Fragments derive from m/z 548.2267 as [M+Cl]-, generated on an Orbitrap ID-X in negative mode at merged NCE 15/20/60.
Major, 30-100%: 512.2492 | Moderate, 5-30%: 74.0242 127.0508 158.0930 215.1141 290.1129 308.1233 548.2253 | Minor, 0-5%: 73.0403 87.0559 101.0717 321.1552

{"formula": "C26H35N5O6", "smiles": "c1cc(CC(N)C(=O)NC(C)C(=O)NCC(=O)N(C)C(Cc2ccccc2)C(=O)NCCO)ccc1O", "name": "DAMGO"}
